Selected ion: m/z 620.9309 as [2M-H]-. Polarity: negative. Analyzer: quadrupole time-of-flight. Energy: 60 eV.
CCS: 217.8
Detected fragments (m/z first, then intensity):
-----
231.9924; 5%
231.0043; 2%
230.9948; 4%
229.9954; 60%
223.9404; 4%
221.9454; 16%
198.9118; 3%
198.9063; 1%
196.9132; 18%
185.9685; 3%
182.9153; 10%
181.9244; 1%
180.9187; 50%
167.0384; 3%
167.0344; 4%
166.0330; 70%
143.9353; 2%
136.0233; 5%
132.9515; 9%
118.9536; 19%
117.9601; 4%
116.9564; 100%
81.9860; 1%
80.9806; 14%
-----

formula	C9H10ClNO5S2
smiles	O=C(O)C1COCCN1S(=O)(=O)c1ccc(Cl)s1
